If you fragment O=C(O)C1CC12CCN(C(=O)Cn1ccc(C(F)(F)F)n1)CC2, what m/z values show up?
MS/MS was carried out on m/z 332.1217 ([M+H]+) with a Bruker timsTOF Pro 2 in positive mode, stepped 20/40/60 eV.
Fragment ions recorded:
strong (>30%): 77.0389 91.0545 93.0702 121.0652 149.0325 178.0867 194.0539 206.0539 294.1055 314.1117
medium (5-30%): 79.0544 101.0202 109.0651 120.0813 138.0921 332.1220
